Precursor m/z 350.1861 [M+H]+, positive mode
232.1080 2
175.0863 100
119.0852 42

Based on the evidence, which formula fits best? C21H23N3O2. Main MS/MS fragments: 175.0863 C10H11N2O+, 119.0852 C9H11+. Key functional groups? urea, benzene ring. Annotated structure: Cc1ccc(C(C)N(C)C(=O)NCc2cc(-c3ccccc3)on2)cc1. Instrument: Orbitrap ID-X. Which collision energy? NCE 20%.
